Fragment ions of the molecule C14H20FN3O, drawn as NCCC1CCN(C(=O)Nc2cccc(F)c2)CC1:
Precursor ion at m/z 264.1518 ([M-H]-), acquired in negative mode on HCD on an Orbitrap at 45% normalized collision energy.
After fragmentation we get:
110.0405 (Intensität 100),
136.0196 (Intensität 82),
264.1504 (Intensität 34),
41.9980 (Intensität 23)
